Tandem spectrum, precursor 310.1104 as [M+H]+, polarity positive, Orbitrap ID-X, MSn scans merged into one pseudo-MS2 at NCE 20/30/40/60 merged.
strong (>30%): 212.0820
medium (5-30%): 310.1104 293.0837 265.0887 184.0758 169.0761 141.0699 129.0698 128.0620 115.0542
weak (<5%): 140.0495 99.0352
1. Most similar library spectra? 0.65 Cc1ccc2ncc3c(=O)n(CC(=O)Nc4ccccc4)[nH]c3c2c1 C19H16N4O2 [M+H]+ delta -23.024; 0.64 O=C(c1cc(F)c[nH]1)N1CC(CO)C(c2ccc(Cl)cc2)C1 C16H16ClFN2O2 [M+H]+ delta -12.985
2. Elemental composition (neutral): C16H12FN5O
3. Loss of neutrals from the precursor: H3N (ammonia) to 293.0837, CH3NO (formamide (or NH3 + CO)) to 265.0887
4. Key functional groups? lactam, benzene ring, pyrazole, pyrimidine, aryl fluoride
5. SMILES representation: CC1(c2ncncc2F)NC(=O)c2cc(-c3cn[nH]c3)ccc21
